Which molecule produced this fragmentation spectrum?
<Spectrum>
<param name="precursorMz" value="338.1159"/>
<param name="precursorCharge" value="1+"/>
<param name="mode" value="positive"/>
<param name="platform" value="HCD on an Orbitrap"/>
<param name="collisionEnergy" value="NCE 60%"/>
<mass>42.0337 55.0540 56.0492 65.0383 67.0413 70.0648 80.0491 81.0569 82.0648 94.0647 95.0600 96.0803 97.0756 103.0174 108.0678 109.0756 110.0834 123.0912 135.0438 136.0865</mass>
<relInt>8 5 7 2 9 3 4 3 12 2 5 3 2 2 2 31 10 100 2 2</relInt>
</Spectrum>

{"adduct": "[M+H]+", "formula": "C15H19N3O4S", "smiles": "c1(S(=O)(=O)NCCc2cc(C)n(C)n2)ccc(C(=O)OC)cc1"}
